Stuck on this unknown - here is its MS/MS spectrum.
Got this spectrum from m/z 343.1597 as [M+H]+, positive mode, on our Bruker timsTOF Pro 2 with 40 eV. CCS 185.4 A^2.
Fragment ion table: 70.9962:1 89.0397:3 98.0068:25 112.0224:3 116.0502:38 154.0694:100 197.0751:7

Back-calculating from [M+H]+, 343.1597 - 1.0073 yields a neutral mass of 342.1524 Da.
Mass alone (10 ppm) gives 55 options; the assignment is C18H22N4OS, error +2.9 ppm, RDBE 10.
Fragment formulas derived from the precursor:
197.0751 C9H13N2OS+, loss of C9H10N2
154.0694 C8H12NS+, loss of C10H11N3O
116.0502 C8H6N+, loss of C10H17N3OS
98.0068 C4H4NS+, loss of C14H19N3O
The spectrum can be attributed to 3-[(2-tert-butyl-1,3-thiazol-4-yl)methyl]-1-[(4-cyanophenyl)methyl]-1-methylurea, C18H22N4OS, CN(Cc1ccc(C#N)cc1)C(=O)NCc1csc(C(C)(C)C)n1.
